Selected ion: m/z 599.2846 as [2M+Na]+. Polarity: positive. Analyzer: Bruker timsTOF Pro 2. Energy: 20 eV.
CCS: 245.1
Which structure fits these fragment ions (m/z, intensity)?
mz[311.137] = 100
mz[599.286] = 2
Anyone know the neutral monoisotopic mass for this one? 288.1474
Determine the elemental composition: C16H20N2O3
Assign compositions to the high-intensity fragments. 311.137 C16H20N2NaO3+
